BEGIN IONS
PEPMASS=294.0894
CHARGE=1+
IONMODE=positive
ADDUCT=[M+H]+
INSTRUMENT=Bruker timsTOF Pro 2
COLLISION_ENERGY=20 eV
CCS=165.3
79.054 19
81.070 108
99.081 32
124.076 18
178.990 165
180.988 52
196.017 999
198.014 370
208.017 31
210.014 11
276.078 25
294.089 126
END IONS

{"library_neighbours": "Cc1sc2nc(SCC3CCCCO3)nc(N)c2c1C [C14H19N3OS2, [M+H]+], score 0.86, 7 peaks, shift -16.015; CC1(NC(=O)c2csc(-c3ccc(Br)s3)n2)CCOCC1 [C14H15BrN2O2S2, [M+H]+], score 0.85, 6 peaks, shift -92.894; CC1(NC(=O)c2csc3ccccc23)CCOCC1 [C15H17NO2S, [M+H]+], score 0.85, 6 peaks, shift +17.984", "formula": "C15H16ClNO3", "precursor_ion": "C15H17ClNO3+", "fragments": "196.017 C9H7ClNO2+, 178.990 C9H4ClO2+, 81.070 C6H9+", "name": "3-chloro-N-(2-cyclopropyl-1-hydroxypropan-2-yl)-1-benzofuran-2-carboxamide", "smiles": "CC(CO)(NC(=O)c1oc2ccccc2c1Cl)C1CC1"}
